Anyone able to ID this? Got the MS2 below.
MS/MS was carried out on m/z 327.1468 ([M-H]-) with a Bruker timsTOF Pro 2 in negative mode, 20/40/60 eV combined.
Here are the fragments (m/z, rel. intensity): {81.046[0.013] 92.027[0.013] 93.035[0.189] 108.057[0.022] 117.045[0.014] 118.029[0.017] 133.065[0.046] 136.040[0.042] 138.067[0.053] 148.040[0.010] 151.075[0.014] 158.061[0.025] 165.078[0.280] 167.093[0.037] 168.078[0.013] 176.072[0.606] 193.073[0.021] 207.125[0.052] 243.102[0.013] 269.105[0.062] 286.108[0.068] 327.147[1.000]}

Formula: C17H20N4O3
Smiles: C=CCOc1ccccc1C(=O)NCc1nnc(C2CCOC2)[nH]1
Name: N-{[5-(oxolan-3-yl)-4H-1,2,4-triazol-3-yl]methyl}-2-(prop-2-en-1-yloxy)benzamide
